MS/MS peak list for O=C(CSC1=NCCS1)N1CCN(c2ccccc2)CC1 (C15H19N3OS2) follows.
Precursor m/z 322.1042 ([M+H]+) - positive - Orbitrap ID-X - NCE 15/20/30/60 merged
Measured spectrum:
- STRONG (over 30%): 159.9884 [C5H6NOS2+]
- MEDIUM (5 to 30%): 56.0492 [C3H6N+] / 131.9934 [C4H6NS2+] / 322.1042 [C15H20N3OS2+]
- WEAK (up to 5%): 61.0104 [C2H5S+] / 119.9935 [C3H6NS2+] / 120.0806 [C8H10N+] / 163.1230 [C10H15N2+]
